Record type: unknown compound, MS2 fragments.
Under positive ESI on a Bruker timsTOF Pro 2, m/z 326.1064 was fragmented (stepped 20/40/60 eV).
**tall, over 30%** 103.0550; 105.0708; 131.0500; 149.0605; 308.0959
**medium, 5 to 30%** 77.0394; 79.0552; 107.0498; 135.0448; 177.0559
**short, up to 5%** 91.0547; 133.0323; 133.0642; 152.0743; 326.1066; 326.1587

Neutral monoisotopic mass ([M+H]+): 326.1064 - 1.0073 = 325.0991 Da
Accurate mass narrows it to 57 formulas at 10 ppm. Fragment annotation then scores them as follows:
C13H13F2N5O3 +1.5 ppm, 100%
C16H15N5OS -1.9 ppm, 100%
C15H19NO5S +2.2 ppm, 100%
Fragments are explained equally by C15H19NO5S and C13H13F2N5O3; identified formula C15H19NO5S (+2.2 ppm, RDBE 7).
Annotated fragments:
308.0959 C15H18NO4S+, loss of water (H2O)
149.0605 C9H9O2+, loss of C6H11NO3S
135.0448 C8H7O2+, loss of C7H13NO3S
131.0500 C9H7O+, loss of C6H13NO4S
107.0498 C7H7O+, loss of C8H13NO4S
105.0708 C8H9+, loss of C7H11NO5S
103.0550 C8H7+, loss of C7H13NO5S
79.0552 C6H7+, loss of C9H13NO5S
77.0394 C6H5+, loss of C9H15NO5S; phenyl
The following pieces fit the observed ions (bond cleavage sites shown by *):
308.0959 *C(=O)c1ccc(CCC(=O)NC2(C)CCS(=O)(=O)C2)cc1
149.0605 *CCc1ccc(C(=O)O)cc1
135.0448 *Cc1ccc(C(=O)O)cc1
107.0498 *C(=O)c1ccc(*)cc1
Formula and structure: C15H19NO5S; C1(C)(NC(=O)CCc2ccc(C(=O)O)cc2)CCS(=O)(=O)C1
